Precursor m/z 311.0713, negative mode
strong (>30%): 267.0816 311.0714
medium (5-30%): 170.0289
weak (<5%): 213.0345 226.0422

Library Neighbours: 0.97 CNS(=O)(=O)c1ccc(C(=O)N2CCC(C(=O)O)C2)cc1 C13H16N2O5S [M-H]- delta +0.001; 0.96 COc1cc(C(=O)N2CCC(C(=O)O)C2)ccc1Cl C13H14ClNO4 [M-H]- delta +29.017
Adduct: [M-H]-
Candidate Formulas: C13H16N2O5S (+1.9 ppm), C11H13FN6O2S (-6.1 ppm), C12H19Cl2FN2O2 (-7.0 ppm), C12H17N4O2PS (-7.7 ppm), C19H9FN4 (-8.2 ppm); 68 CHNOPSFCl formulas within 10 ppm
Formula: C13H16N2O5S
Fragments: 267.0816 C12H15N2O3S-; 170.0289 C7H8NO2S-
Groups: carboxylic acid; amide; sulfonamide; benzene ring; pyrrolidine
Name: 1-(3-methyl-4-sulfamoylbenzoyl)pyrrolidine-3-carboxylic acid
Smiles: Cc1cc(C(=O)N2CCC(C(=O)O)C2)ccc1S(N)(=O)=O
Instrument: Bruker timsTOF Pro 2
Collision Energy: 20 eV
Ccs: 168.7
